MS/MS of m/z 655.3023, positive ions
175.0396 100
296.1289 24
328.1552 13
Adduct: [2M+H]+
Neutral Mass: 327.1471
Formula: C19H21NO4
Smiles: C(=O)(c1coc2ccc(OC)cc12)N1CC2CC3CC2C1C3OC
Name: 2-methoxy-4-(5-methoxy-1-benzofuran-3-carbonyl)-4-azatricyclo[4.2.1.0,3,7]nonane
Instrument: Bruker timsTOF Pro 2
Collision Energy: 60 eV
Ccs: 243.7
